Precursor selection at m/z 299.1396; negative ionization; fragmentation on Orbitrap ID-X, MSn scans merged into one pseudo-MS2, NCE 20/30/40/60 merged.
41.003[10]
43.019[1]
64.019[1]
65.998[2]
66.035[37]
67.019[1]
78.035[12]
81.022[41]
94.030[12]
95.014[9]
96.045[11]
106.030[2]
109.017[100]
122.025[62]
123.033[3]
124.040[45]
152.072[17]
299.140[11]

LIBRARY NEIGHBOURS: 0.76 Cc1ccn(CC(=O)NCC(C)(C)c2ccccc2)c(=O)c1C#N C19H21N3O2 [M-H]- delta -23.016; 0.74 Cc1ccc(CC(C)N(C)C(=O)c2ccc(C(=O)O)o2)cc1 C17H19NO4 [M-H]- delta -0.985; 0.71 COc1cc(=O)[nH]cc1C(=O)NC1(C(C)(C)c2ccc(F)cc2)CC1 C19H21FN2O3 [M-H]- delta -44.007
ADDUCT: [M-H]-
CANDIDATE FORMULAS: C13H24F3O2P (+0.9 ppm), C17H20N2O3 (-1.7 ppm), C10H17FN8O2 (+3.4 ppm), C11H26Cl2N4O (-5.0 ppm); 17 CHNOPSFCl formulas within 5 ppm
FORMULA: C17H20N2O3
FRAGMENTS: 152.072 C8H10NO2-; 124.040 C6H6NO2-; 122.025 C6H4NO2-; 94.030 C5H4NO-; 78.035 C5H4N-
SMILES: c1(NC(=O)c2cc(=O)c(OCC)cn2C)ccccc1CC
